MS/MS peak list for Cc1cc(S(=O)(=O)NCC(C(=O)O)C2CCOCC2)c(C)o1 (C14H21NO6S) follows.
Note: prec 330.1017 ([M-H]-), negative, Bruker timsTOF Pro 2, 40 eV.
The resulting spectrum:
79.982 999
174.023 714
61.972 56
143.073 30
63.963 21
CCS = 177.6
